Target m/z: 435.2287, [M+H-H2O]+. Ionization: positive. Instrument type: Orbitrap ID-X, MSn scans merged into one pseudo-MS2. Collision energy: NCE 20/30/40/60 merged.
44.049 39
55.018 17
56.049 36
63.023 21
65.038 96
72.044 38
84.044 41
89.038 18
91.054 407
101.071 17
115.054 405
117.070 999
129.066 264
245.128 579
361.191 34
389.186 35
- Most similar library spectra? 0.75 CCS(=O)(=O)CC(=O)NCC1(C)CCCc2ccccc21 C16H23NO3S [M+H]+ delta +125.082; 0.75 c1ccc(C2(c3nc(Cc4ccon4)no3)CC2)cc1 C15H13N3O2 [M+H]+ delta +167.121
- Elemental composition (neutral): C26H32N2O5
- Fragment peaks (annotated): 245.128 C14H17N2O2+; 117.070 C9H9+; 91.054 C7H7+
- Indicative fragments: 91.054 = benzyl/tropylium
- What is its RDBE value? 12
- Compound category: Organic acids and derivatives > Peptidomimetics > Peptoid-peptide hybrids
- In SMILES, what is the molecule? CCOC(=O)C(CCc1ccccc1)NC(C)C(=O)N(CC(=O)O)C1Cc2ccccc2C1
- Title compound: Delapril
